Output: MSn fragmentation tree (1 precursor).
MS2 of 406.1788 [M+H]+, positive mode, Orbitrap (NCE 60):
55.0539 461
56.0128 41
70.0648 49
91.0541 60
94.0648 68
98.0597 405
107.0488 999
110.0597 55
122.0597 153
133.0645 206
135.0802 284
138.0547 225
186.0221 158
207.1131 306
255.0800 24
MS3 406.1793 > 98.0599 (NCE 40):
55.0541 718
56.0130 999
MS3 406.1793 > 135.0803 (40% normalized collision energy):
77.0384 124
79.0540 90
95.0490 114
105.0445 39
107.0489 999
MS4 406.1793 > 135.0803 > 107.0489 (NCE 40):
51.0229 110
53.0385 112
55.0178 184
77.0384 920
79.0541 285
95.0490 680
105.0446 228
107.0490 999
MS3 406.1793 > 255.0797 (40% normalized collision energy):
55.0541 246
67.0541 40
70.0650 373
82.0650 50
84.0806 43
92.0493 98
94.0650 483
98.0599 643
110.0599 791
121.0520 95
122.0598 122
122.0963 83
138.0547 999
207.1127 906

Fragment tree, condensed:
C20H28N3O4S+ -(C15H20N2O3S)-> C5H8NO+
C20H28N3O4S+ -(C11H17N3O3S)-> C9H11O+ -(C2H4)-> C7H7O+
C20H28N3O4S+ -(C9H13NO)-> C11H15N2O3S+
FORMULA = C20H27N3O4S
NAME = N-[(4-ETHOXYPHENYL)METHYL]-1,2-DIMETHYL-5-(PYRROLIDINE-1-CARBONYL)-1H-PYRROLE-3-SULFONAMIDE
SMILES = CCOc1ccc(CNS(=O)(=O)c2cc(C(=O)N3CCCC3)n(C)c2C)cc1
